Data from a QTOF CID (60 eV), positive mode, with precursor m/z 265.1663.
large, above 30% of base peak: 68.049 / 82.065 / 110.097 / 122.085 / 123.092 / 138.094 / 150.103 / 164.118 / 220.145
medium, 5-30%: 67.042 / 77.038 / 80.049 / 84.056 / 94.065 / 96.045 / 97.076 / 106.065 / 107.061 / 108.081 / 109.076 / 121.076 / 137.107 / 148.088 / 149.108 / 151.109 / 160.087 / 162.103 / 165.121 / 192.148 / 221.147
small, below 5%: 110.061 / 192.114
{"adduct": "[M+H]+", "neutral_mass": "264.1586", "precursor_ion": "C13H21N4O2+", "fragments": "220.145 C12H18N3O+; 164.118 C9H14N3+; 150.103 C8H12N3+", "neutral_losses": "CH3NO (formamide (or NH3 + CO)) to 220.145", "formula": "C13H20N4O2", "rdbe": "6", "groups": "amide; alcohol; aniline nitrogen; piperidine; pyrimidine", "smiles": "n1c(C)nc(N2CCCC(O)(C(N)=O)C2)c(C)c1C"}
